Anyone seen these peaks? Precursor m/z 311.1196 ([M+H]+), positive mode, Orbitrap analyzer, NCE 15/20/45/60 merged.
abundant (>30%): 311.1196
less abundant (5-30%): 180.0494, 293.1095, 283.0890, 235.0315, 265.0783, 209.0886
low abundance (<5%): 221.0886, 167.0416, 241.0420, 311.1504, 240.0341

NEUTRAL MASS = 310.1129
FORMULA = C15H16F2N2O3
FRAGMENTS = 293.1095 C15H15F2N2O2+; 283.0890 C13H13F2N2O3+; 235.0315 C11H5F2N2O2+
RDBE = 8
SMILES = CCCNc1c(F)cc2c(=O)c(C(=O)O)cn(CC)c2c1F
